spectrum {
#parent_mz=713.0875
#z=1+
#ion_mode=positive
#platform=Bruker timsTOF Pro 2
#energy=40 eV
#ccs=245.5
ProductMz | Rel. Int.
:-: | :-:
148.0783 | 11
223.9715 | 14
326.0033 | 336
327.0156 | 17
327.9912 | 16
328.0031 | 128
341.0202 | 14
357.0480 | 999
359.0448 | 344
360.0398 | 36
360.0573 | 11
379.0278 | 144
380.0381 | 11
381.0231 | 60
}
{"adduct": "[2M+H]+", "formula": "C15H14ClFN2O3S", "smiles": "CNC(=O)c1cccc(CNS(=O)(=O)c2cccc(Cl)c2F)c1"}
